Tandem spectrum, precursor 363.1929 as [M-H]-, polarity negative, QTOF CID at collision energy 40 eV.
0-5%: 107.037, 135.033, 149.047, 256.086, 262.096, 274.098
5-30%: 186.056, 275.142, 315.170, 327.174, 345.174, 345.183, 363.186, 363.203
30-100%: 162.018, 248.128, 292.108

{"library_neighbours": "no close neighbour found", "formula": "C19H28N2O5", "smiles": "CC(C)C(NC(=O)CN1CC(O)CC1CO)c1ccc2c(c1)OCCO2"}
